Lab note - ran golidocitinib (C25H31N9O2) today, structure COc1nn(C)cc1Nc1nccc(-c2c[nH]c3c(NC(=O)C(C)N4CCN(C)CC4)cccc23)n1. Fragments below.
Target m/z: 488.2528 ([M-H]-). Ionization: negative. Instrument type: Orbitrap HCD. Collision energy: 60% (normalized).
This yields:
361.1773 : 31 C20H21N6O- / 346.1046 : 52 C17H12N7O2- / 319.1172 : 100 / 304.0939 : 39 / 303.0988 : 92 C16H11N6O- / 288.0758 : 58 / 276.0889 : 29 C15H10N5O- / 234.0779 : 43 C13H8N5-
